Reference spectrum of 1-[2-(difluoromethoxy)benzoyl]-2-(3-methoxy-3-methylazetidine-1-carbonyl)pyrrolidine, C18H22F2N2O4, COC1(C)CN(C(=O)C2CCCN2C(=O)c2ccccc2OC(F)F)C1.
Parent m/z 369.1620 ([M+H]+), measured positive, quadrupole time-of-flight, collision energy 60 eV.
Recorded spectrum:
+++ 30-100%: [123.0256 171.0259 95.0302]
++ 5-30%: [121.0293 75.0241]
+ 0-5%: [143.0309 74.0163]
